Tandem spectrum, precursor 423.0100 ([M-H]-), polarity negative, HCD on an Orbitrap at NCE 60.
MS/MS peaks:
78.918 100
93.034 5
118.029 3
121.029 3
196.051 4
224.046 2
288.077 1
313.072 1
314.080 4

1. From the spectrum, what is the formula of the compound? C19H13BrN4O3
2. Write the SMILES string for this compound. n1c(-c2cccc(O)c2)c(Nc2ccc3c(c2)OCO3)n2cc(Br)ncc12
3. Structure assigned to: 3-{3-[(2H-1,3-BENZODIOXOL-5-YL)AMINO]-6-BROMOIMIDAZO[1,2-A]PYRAZIN-2-YL}PHENOL
